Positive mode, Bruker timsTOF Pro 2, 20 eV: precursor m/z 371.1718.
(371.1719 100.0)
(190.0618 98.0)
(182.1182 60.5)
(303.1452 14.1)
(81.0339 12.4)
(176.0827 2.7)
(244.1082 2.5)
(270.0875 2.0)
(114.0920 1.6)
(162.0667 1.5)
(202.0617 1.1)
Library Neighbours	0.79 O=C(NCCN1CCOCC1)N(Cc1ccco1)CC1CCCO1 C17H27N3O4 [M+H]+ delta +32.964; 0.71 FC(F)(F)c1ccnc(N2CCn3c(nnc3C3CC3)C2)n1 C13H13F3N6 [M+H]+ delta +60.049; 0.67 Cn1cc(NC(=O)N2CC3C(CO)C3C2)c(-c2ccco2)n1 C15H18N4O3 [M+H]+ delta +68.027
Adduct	[M+H]+
Candidate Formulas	C19H22N4O4 (+1.1 ppm), C14H23ClN8O2 (+3.4 ppm), C13H27ClN4O6 (+7.1 ppm); 77 CHNOPSFCl formulas within 10 ppm
Formula	C19H22N4O4
Precursor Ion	C19H23N4O4+
Groups	urea; furan; pyrazole
Smiles	Cn1nc(-c2ccco2)cc1NC(=O)N(Cc1ccco1)CC1CCCO1
